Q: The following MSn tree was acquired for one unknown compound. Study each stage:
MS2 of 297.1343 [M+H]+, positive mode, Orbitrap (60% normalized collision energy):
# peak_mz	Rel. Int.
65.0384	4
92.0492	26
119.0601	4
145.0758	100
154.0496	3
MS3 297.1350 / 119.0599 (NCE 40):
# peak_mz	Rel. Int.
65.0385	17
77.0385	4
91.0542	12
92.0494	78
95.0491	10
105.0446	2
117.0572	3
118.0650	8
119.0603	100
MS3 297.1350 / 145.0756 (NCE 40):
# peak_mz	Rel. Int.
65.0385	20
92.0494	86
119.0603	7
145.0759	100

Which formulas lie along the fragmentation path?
C16H17N4O2+, minus C9H10N2O2 gives C7H7N2+
C16H17N4O2+, minus C7H8N2O2 gives C9H9N2+
{"formula": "C16H16N4O2", "smiles": "CC(NC(=O)c1cc(C2CC2)on1)c1nc2ccccc2[nH]1"}
